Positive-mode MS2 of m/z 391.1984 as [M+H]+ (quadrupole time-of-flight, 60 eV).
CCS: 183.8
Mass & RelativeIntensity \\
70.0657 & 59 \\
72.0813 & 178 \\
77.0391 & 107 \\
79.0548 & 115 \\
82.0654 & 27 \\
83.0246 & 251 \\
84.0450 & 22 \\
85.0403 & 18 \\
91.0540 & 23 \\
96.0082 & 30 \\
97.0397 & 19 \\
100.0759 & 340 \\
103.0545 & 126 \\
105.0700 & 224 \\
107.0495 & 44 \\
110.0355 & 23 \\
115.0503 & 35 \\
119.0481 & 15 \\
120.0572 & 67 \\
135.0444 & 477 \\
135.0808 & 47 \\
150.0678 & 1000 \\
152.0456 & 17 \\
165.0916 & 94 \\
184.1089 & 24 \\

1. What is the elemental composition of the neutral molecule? C19H26N4O5
2. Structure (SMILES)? COc1ccc(OC)c(CCNC(=O)N2CC(C)OC(c3nc(C)no3)C2)c1
